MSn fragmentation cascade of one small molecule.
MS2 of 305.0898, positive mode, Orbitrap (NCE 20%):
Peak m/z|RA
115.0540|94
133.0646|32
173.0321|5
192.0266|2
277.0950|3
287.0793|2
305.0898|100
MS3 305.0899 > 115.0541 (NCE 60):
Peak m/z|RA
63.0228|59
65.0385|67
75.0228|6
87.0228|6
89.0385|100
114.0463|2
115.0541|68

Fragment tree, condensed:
C16H12F3N2O+ -(C7H5F3N2O)-> C9H7+
Ionization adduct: [M+H]+
Which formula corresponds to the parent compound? C16H11F3N2O
Canonical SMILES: FC(F)(F)c1ccc(C2=NC3c4ccccc4CC3O2)nc1
